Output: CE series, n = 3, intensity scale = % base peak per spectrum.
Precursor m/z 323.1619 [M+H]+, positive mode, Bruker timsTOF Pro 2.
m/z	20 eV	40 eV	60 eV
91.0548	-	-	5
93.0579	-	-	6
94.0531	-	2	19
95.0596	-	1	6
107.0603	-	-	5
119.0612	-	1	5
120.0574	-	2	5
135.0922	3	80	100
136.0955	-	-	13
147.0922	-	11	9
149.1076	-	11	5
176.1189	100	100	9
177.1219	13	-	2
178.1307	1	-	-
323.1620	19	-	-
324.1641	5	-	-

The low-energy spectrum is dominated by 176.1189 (C10H14N3+), the high-energy spectrum by 135.0922 (C8H11N2+).
{"fragments": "176.1189 C10H14N3+; 149.1076 C9H13N2+; 147.0922 C9H11N2+; 135.0922 C8H11N2+; 94.0531 C5H6N2+", "formula": "C17H18N6O", "smiles": "c1ccc(-c2noc(CN3CCc4c(ncn4C4CC4)C3)n2)nc1"}
